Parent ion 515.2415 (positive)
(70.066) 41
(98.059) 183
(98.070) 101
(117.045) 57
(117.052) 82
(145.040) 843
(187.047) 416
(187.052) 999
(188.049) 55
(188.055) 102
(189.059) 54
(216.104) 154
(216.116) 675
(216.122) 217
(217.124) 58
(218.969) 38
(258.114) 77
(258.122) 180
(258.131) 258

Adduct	[2M+H]+
Formula	C14H15N3O2
Diagnostic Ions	70.066 = pyrrolinium (proline/pyrrolidine immonium)
Smiles	Cc1nc(-c2cccc(C(=O)N3CCCC3)c2)no1
Instrument	Bruker timsTOF Pro 2
Collision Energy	60 eV
Ccs	221.2
